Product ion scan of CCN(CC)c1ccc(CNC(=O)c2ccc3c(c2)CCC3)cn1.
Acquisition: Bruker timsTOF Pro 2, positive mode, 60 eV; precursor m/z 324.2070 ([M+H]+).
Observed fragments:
145.0653; 100 C10H9O+ / 117.0703; 57 C9H9+ / 107.0607; 50 C6H7N2+ / 135.0922; 41 C8H11N2+ / 115.0547; 38 C9H7+ / 91.0543; 15 C7H7+ / 80.0495; 12 C5H6N+
CCS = 191.7
